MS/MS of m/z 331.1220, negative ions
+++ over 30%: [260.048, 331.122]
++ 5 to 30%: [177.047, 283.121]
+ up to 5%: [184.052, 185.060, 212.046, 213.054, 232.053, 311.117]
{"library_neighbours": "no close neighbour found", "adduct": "[M-H]-", "candidate_formulas": "C11H20F4N4OS (-0.4 ppm), C16H17FN4O3 (+2.4 ppm), C15H22ClFN2O3 (-3.1 ppm), C13H21ClF4N2O (+4.3 ppm), C12H23ClF2N2O4 (-6.5 ppm); 67 CHNOPSFCl formulas within 10 ppm", "formula": "C16H17FN4O3", "precursor_ion": "C16H16FN4O3-", "fragments": "283.121 C15H15N4O2-, 260.048 C12H7FN3O3-, 177.047 C9H6FN2O-", "smiles": "O=C(CNC(=O)N1CCCC1)Nc1nc(-c2ccccc2F)co1", "instrument": "Bruker timsTOF Pro 2", "collision_energy": "20 eV", "ccs": "187.2"}
